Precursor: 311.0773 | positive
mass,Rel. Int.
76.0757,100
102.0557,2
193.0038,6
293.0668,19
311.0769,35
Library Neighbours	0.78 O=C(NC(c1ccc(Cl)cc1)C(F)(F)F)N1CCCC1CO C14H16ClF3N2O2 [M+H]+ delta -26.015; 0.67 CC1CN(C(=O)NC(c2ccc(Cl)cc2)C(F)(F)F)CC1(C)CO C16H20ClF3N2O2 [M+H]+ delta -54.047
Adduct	[M+H]+
Neutral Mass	310.0696
Candidate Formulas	C12H14ClF3N2O2 (+1.4 ppm), C13H17F3OS2 (+8.8 ppm), C10H13ClF6N2 (+9.3 ppm); 65 CHNOPSFCl formulas within 10 ppm
Formula	C12H14ClF3N2O2
Smiles	CN(CCO)C(=O)NC(c1ccc(Cl)cc1)C(F)(F)F
Name	1-[1-(4-chlorophenyl)-2,2,2-trifluoroethyl]-3-(2-hydroxyethyl)-3-methylurea
Instrument	Bruker timsTOF Pro 2
Collision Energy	20 eV
Ccs	167.7
